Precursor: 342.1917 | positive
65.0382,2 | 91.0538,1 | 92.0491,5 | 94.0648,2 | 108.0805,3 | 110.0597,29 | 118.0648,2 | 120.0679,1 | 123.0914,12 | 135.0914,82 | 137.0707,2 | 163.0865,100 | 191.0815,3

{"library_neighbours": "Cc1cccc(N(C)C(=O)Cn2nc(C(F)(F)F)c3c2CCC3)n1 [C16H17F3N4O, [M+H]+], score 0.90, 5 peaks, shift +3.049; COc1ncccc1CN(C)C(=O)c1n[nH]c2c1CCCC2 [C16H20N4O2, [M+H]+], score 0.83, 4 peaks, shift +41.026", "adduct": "[M+H]+", "formula": "C18H23N5O2", "fragments": "163.0865 C9H11N2O+; 135.0914 C8H11N2+; 123.0914 C7H11N2+", "smiles": "CC(C(=O)NCc1cccnc1N(C)C)n1nc2c(cc1=O)CCC2", "instrument": "Orbitrap ID-X", "collision_energy": "NCE 60"}
